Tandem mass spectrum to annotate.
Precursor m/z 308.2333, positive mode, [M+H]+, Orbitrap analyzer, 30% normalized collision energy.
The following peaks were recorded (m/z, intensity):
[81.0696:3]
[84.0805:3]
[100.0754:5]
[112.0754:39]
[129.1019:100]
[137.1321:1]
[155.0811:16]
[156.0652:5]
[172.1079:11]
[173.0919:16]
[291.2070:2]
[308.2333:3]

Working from [M+H]+: M = 308.2333 - 1.0073 = 307.2260 Da.
5 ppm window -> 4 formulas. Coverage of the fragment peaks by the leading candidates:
C17H29N3O2 +0.2 ppm, 90%
C10H29N9S -2.1 ppm, 10%
C12H30ClN7 +2.9 ppm, 1%
C14H30FN3O3 -3.6 ppm, 55%
Top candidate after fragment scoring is C17H29N3O2 at +0.2 ppm with RDBE 5.
Fragment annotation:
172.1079 C7H14N3O2+, loss of C10H16
155.0811 C7H11N2O2+, loss of C10H19N
129.1019 C6H13N2O+, loss of C11H17NO
112.0754 C6H10NO+, loss of C11H20N2O
100.0754 C5H10NO+, loss of C12H20N2O
For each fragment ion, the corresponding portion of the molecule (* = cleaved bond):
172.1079 *NC(=O)N1CC(C)C(C(N)=O)C1
155.0811 *C(=O)N1CC(C)C(C(N)=O)C1
129.1019 *N1CC(C)C(C(N)=O)C1
Assigned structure CC1CN(C(=O)NC2CCC3CCCCC3C2)CC1C(N)=O; molecular formula C17H29N3O2.
Positional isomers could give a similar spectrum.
